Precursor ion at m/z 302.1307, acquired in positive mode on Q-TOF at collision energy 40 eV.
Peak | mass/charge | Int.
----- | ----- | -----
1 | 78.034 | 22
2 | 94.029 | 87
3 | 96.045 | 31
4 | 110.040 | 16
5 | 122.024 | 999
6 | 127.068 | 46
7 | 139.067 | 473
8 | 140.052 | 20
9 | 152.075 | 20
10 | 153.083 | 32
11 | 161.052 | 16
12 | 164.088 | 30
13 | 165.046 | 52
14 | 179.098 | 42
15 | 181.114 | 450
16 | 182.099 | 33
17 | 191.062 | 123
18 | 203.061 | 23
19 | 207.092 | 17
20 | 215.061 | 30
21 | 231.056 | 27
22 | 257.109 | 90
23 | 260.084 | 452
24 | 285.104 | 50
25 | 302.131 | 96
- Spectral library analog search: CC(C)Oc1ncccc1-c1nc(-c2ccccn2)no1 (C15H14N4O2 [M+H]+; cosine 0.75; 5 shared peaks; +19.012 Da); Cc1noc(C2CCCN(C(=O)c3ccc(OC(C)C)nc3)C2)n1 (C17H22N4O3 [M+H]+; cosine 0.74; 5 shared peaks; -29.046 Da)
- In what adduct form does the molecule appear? [M+H]+
- Possible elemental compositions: C9H16FN9S (+0.3 ppm), C10H24ClN3O3S (+2.4 ppm), C16H16FN3O2 (+2.6 ppm); 32 CHNOPSFCl formulas within 10 ppm
- Write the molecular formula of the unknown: C16H16FN3O2
- Which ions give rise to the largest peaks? 260.084 C13H11FN3O2+, 139.067 C7H8FN2+, 122.024 C6H4NO2+
- Structural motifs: amide; aniline nitrogen; benzene ring; pyridine; pyrrolidine; aryl fluoride
- Proposed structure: O=C(Nc1cc(F)cc(N2CCCC2)c1)c1ccc(O)nc1
